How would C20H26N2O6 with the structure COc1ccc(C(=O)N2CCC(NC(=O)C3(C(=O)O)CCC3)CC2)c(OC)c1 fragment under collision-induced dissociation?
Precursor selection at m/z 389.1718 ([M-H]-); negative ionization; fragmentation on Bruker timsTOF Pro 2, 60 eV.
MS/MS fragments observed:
69.0353[84] (C4H5O-), 83.0513[125] (C5H7O-), 92.0265[271] (C6H4O-), 97.0658[735] (C6H9O-), 98.0613[1000] (C5H8NO-), 107.0500[95] (C7H7O-),
108.0209[62] (C6H4O2-), 111.0810[99] (C7H11O-), 112.0768[63] (C6H10NO-), 124.0768[391] (C7H10NO-), 135.0079[93] (C7H3O3-), 136.0154[105] (C7H4O3-),
148.0154[117] (C8H4O3-), 148.0186[55], 149.0241[91] (C8H5O3-), 152.1076[234] (C9H14NO-)
